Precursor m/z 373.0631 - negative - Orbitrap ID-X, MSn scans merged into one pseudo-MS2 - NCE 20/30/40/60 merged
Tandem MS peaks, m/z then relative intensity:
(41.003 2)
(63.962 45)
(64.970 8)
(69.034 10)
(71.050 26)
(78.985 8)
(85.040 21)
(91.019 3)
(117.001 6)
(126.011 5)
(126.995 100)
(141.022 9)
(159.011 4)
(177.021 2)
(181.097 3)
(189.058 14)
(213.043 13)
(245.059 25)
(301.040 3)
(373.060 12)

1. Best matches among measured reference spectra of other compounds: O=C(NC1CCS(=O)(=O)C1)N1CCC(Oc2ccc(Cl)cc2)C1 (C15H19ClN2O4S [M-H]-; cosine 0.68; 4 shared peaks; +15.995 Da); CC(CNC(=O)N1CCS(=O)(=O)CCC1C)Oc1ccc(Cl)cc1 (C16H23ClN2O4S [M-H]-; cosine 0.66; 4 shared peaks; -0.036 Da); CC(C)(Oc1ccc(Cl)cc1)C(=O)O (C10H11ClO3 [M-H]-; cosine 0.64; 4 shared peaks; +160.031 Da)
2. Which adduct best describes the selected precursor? [M-H]-
3. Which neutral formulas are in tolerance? C15H19ClN2O5S (+0.1 ppm), C8H14Cl2F2N10O (+1.8 ppm), C17H15F4O3P (+2.4 ppm), C11H17F2N2O8P (+3.5 ppm); 90 CHNOPSFCl formulas within 5 ppm
4. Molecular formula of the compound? C15H19ClN2O5S
5. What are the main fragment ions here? 213.043 C9H10ClN2O2-; 126.995 C6H4ClO-; 85.040 C3H5N2O-; 69.034 C4H5O-; 63.962 O2S-
6. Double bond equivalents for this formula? 7
7. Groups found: amide, sulfone, benzene ring, aryl chloride
8. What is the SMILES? CC(Oc1ccc(Cl)cc1)C(=O)NNC(=O)CC1CCS(=O)(=O)C1
